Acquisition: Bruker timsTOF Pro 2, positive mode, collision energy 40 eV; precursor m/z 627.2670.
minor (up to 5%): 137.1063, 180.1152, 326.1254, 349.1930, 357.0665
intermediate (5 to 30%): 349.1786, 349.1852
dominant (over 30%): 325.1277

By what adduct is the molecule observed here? [2M+Na]+. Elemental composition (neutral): C15H18N4O3. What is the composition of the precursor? C30H36N8NaO6+. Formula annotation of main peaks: 325.1277 C15H18N4NaO3+. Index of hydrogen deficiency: 9. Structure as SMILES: Cc1cccc(-n2nnc(C(=O)NCC(C)C(=O)O)c2C)c1.
